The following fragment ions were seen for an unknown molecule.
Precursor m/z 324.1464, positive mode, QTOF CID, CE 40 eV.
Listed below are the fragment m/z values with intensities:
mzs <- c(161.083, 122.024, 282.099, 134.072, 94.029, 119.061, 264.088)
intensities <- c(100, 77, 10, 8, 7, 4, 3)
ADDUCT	[M+H]+
NEUTRAL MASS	323.1382
PRECURSOR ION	C17H18N5O2+
FRAGMENTS	282.099 C14H12N5O2+; 161.083 C8H9N4+; 122.024 C6H4NO2+; 119.061 C7H7N2+; 94.029 C5H4NO+
NEUTRAL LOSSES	C3H6 (propene) to 282.099
FORMULA	C17H17N5O2
RDBE	12
GROUPS	amide, benzene ring, pyridine
SMILES	CC(C)Oc1ccc(C(=O)Nc2cccc(-c3nnc[nH]3)c2)cn1
NAME	6-(propan-2-yloxy)-N-[3-(4H-1,2,4-triazol-3-yl)phenyl]pyridine-3-carboxamide
